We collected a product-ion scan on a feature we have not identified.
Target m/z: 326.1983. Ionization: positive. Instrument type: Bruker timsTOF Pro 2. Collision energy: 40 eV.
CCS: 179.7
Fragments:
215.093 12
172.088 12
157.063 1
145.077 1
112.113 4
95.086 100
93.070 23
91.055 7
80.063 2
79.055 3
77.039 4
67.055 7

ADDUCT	[M+H]+
FORMULA	C18H23N5O
SMILES	CC(NC(=O)NC(C1CC1)C1CC1)c1cccc(-n2cncn2)c1
NAME	3-(dicyclopropylmethyl)-1-{1-[3-(1H-1,2,4-triazol-1-yl)phenyl]ethyl}urea
